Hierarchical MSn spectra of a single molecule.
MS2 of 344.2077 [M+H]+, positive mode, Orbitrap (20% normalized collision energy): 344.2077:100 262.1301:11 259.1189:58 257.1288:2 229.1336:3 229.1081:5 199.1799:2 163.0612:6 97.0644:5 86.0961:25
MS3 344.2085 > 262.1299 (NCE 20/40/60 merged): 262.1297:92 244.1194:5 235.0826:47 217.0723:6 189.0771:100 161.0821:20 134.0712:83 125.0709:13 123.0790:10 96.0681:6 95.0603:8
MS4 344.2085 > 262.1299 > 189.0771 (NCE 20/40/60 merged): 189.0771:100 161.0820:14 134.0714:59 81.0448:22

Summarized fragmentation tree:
C18H26N5O2+ -(C6H10)-> C12H16N5O2+ -(C3H7NO)-> C9H9N4O+
formula: C18H25N5O2
smiles: O=C(NCC1(N2CCCCC2)CCOCC1)c1ccc2[nH]cnc2n1
